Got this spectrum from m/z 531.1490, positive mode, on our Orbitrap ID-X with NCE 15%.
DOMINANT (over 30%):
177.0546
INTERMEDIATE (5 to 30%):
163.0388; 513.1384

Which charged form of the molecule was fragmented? [M+H]+
Formula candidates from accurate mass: C26H26O12 (-1.3 ppm), C28H20F6N2O2 (-2.2 ppm), C25H33Cl2O6P (+4.8 ppm); 296 CHNOPSFCl formulas within 5 ppm
Determine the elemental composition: C26H26O12
Neutral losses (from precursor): H2O (water) to 513.1384
Compound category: Organic oxygen compounds / Organooxygen compounds
Give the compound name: 4-Caffeoyl-5-feruloylquinic acid
Can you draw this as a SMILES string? c1c(C=CC(=O)OC2CC(O)(C(=O)O)CC(O)C2OC(=O)C=Cc2ccc(O)c(O)c2)ccc(O)c1OC
Q: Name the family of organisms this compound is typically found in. Rubiaceae
